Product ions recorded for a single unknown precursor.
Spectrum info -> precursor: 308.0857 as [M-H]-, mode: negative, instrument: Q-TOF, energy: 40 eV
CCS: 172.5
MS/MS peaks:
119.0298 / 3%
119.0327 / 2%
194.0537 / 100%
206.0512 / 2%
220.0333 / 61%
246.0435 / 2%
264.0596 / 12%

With [M-H]- as the ion type, we get M = 308.0857 + 1.0073 = 309.0930.
The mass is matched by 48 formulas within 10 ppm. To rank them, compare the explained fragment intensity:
C7H19ClF2N5O2P -1.0 ppm, 100%
C14H13F2N3O3 +1.5 ppm, 100%
C8H14F2N7O2P +4.9 ppm, 100%
C9H16FN5O4S +7.4 ppm, 100%
C17H12FN3O2 +5.2 ppm, 99%
C14H13F2N3O3 and C8H14F2N7O2P tie on the fragments. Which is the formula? C14H13F2N3O3 (+1.5 ppm, RDBE 9).
Annotated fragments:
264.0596 C12H8F2N3O2-, loss of C2H4O
220.0333 C10H4F2N3O-, loss of C4H8O2
194.0537 C9H6F2N3-, loss of C5H6O3
Substructures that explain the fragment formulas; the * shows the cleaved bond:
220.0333 *C(=O)Nc1cc(-c2c(F)cccc2F)[nH]n1
194.0537 *Nc1cc(-c2c(F)cccc2F)[nH]n1
These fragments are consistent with N-[5-(2,6-difluorophenyl)-1H-pyrazol-3-yl]-1,4-dioxane-2-carboxamide, C14H13F2N3O3 (O=C(Nc1cc(-c2c(F)cccc2F)[nH]n1)C1COCCO1).
